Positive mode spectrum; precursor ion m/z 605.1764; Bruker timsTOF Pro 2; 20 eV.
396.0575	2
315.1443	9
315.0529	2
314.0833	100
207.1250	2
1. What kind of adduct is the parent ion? [2M+Na]+
2. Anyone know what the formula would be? C15H17NO3S
